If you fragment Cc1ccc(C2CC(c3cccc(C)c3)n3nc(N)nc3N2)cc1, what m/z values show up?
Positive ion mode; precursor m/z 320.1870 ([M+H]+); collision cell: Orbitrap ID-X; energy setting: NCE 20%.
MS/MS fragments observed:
(320.186 : 100)
(202.109 : 36)
(221.132 : 8)
